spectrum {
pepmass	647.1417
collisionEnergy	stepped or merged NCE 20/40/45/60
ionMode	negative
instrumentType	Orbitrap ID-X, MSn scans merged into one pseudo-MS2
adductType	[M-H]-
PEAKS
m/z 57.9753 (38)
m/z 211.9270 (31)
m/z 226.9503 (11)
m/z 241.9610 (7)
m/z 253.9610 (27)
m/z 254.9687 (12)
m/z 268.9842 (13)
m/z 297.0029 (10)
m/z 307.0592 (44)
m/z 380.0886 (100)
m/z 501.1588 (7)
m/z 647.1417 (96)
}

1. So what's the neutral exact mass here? 648.1511
2. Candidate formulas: C33H25ClF4N6S (+0.6 ppm), C29H34Cl2N6O3S2 (-3.3 ppm), C28H25F5N8OS2 (-3.6 ppm); 609 CHNOPSFCl formulas within 5 ppm
3. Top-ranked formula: C29H34Cl2N6O3S2
4. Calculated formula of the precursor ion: C29H33Cl2N6O3S2-
5. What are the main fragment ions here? 226.9503 C8H4ClN2S2-, 211.9270 C7HClN2S2-
6. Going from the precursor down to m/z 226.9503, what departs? C21H29ClN4O3
7. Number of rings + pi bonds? 15
8. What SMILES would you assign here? O=C(Nc1nc(-c2cc(Cl)cs2)c(N2CCN(C3CCCCC3)CC2)s1)c1cnc(N2CCC(C(=O)O)CC2)c(Cl)c1
9. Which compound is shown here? Avatrombopag
